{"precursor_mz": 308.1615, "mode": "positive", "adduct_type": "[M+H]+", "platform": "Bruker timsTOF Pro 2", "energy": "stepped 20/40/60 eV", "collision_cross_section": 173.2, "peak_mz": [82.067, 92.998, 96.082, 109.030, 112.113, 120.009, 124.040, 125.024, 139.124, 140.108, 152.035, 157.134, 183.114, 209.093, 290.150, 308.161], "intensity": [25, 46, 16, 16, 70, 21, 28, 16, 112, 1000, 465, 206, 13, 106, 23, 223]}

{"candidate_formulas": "C15H21N3O4 (+3.3 ppm), C13H23F2N3OS (+4.0 ppm), C13H18FN7O (-4.8 ppm), C12H22F5NO2 (-9.3 ppm); 23 CHNOPSFCl formulas within 10 ppm", "formula": "C15H21N3O4", "smiles": "COc1cc(=O)[nH]cc1C(=O)NCC(C)N1CCCCC1=O", "name": "4-methoxy-6-oxo-N-[2-(2-oxopiperidin-1-yl)propyl]-1,6-dihydropyridine-3-carboxamide"}
